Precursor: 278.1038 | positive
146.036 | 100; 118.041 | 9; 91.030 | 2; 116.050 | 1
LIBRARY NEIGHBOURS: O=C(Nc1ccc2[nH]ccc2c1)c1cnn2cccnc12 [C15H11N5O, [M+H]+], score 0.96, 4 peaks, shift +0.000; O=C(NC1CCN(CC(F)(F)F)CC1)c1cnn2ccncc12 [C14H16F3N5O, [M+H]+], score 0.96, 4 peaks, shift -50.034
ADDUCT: [M+H]+
NEUTRAL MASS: 277.0964
FORMULA: C15H11N5O
FRAGMENTS: 146.036 C7H4N3O+, 118.041 C6H4N3+
SMILES: O=C(Nc1cccc2[nH]ccc12)c1cnn2cccnc12
INSTRUMENT: Bruker timsTOF Pro 2
COLLISION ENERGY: 40 eV
CCS: 234.3
